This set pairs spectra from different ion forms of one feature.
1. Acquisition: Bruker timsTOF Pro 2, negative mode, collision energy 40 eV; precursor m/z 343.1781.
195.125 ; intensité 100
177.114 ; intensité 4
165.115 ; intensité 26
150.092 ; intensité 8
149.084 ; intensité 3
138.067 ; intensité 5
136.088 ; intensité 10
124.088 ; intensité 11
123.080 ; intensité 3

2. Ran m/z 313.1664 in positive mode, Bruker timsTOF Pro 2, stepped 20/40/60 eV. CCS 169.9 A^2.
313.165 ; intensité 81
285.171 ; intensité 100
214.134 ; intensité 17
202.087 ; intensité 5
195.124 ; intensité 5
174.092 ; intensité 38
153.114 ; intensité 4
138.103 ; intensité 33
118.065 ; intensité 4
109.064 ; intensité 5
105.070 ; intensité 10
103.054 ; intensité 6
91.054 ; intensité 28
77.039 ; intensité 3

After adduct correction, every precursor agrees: 344.1854 from 343.1781 as [M-H]-, 344.1853 from 313.1664 as [M+H-CH3OH]+.
1. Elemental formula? C18H24N4O3
2. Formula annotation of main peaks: from the [M-H]- precursor, 195.125 C9H15N4O-; 165.115 C8H13N4-; 150.092 C9H12NO-; 136.088 C7H10N3-; 124.088 C6H10N3-
3. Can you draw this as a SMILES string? C1(c2nc(CCC)n[nH]2)CN(C(=O)C(OC)c2ccccc2)CCO1
4. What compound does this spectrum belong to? 2-methoxy-2-phenyl-1-[2-(3-propyl-1H-1,2,4-triazol-5-yl)morpholin-4-yl]ethan-1-one
